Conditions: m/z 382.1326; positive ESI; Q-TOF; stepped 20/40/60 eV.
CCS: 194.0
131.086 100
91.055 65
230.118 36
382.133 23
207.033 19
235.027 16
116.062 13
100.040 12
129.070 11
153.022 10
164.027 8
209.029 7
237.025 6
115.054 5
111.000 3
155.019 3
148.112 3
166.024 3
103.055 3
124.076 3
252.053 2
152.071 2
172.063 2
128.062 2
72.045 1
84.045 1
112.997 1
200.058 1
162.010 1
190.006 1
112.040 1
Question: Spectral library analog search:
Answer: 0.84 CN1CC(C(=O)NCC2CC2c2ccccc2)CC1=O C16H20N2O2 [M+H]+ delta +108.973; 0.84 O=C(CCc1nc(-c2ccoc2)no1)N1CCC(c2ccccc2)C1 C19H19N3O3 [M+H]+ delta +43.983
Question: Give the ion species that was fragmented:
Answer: [M+H]+
Question: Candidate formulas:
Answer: C21H20ClN3O2 (+2.4 ppm), C12H26Cl2FN3O5 (+5.2 ppm), C14H17ClFN9O (+6.5 ppm), C13H27ClF2NO5P (-7.9 ppm); 115 CHNOPSFCl formulas within 10 ppm
Question: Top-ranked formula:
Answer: C21H20ClN3O2
Question: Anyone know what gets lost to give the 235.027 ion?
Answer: C10H13N
Question: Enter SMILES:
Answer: O=C(CCc1nc(-c2ccc(Cl)cc2)no1)N1CCC1Cc1ccccc1
